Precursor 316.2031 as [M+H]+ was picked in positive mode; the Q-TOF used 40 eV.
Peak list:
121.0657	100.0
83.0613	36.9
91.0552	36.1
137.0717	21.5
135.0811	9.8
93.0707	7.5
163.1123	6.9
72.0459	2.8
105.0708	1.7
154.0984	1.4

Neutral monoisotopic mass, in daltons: 315.1947. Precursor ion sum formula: C18H26N3O2+. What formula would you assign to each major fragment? 121.0657 C8H9O+; 91.0552 C7H7+; 83.0613 C4H7N2+. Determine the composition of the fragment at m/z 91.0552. C7H7+. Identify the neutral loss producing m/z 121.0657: C10H17N3O. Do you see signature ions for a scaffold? 91.0552 = benzyl/tropylium. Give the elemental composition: C18H25N3O2. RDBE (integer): 8. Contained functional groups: amide; methoxy; benzene ring; pyrazole. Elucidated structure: C(Cn1cc(C)cn1)C(=O)NC(C)(C)Cc1ccccc1OC.
